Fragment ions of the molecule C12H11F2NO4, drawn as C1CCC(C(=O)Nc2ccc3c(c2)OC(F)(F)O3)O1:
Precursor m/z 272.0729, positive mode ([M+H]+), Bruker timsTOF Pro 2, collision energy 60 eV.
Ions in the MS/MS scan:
dominant (above 30% of base peak): [106.029; 71.049 [C4H7O+]; 80.013 [C4H2NO+]; 172.023]
intermediate (5-30%): [80.049 [C5H6N+]; 78.035; 117.059; 79.020; 80.046; 91.018; 130.065 [C9H8N+]; 90.033 [C6H4N+]; 73.054 [C3H7NO+]]
minor (below 5%): [90.036; 142.065 [C10H8N+]; 117.053]
Collision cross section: 156.9
